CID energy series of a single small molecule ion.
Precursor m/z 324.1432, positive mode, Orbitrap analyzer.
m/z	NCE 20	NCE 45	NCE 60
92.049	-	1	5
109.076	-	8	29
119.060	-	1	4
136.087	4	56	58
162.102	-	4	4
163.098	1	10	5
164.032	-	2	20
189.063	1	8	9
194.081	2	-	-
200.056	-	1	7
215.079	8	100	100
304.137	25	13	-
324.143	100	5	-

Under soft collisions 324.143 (C15H17F3N5+) leads; under hard collisions 215.079 (C10H10F3N2+) leads.
{"adduct": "[M+H]+", "formula": "C15H16F3N5", "smiles": "Cc1cncnc1N1CCN(c2ccc(C(F)(F)F)cn2)CC1"}
